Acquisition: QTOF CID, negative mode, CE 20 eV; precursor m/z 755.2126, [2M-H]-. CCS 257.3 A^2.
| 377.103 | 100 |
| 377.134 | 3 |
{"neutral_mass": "378.1095", "formula": "C17H19ClN4O4"}
